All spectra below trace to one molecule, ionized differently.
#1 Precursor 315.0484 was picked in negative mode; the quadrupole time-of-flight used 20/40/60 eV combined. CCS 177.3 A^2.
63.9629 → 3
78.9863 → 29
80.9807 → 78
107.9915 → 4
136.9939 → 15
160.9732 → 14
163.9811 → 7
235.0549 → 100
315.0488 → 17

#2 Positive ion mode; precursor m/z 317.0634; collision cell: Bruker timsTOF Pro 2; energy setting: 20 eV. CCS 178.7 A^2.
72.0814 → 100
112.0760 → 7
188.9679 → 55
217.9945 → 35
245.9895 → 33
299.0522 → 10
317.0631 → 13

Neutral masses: 316.0557 from 315.0484 as [M-H]-; 316.0561 from 317.0634 as [M+H]+.
formula	C12H16N2O4S2
fragments	from the [M+H]+ precursor, 299.0522 C12H15N2O3S2+, 245.9895 C8H8NO4S2+, 217.9945 C7H8NO3S2+, 188.9679 C6H5O3S2+, 72.0814 C4H10N+
smiles	CS(=O)(=O)c1cc(C(=O)NCC(=O)N2CCCC2)cs1
